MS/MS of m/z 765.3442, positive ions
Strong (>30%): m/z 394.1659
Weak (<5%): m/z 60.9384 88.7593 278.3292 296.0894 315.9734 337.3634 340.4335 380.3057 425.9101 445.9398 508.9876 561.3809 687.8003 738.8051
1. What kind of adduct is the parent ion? [2M+Na]+
2. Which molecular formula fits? C19H22FN5O2
3. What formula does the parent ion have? C38H44F2N10NaO4+
4. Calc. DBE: 11
5. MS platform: Bruker timsTOF Pro 2
6. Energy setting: 20 eV
7. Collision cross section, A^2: 274.9
